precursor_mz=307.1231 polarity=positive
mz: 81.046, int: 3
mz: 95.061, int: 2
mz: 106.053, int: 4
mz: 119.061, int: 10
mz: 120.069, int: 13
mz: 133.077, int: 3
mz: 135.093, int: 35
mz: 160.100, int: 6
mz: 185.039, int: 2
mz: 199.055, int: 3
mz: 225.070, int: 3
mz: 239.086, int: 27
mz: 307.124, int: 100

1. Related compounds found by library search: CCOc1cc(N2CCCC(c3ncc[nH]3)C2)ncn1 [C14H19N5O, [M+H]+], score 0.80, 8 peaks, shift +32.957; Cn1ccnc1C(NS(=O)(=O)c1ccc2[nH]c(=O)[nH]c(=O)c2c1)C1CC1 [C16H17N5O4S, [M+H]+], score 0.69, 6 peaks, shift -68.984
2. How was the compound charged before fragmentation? [M+H]+
3. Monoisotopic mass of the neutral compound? 306.1150
4. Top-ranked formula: C14H18N4O2S
5. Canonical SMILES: CS(=O)(=O)c1ccc(N2CCCC(c3ncc[nH]3)C2)nc1
6. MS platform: Bruker timsTOF Pro 2
7. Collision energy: stepped 20/40/60 eV
8. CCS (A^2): 173.5
